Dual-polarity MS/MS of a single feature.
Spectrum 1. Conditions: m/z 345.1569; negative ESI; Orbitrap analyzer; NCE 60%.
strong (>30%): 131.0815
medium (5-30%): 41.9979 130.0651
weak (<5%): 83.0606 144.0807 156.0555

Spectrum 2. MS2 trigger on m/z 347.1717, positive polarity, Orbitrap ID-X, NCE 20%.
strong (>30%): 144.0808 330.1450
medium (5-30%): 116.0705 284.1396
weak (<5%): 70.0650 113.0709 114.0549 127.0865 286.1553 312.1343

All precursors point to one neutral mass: 346.1642 from 345.1569 as [M-H]-, 346.1644 from 347.1717 as [M+H]+.
FORMULA: C17H22N4O4
FRAGMENTS: from the [M+H]+ precursor, 330.1450 C17H20N3O4+, 286.1553 C16H20N3O2+, 284.1396 C16H18N3O2+, 144.0808 C10H10N+, 116.0705 C5H10NO2+
SMILES: c12cccc(C)c1ccn2CC(=O)NC(CCCNC(N)=O)C(=O)O
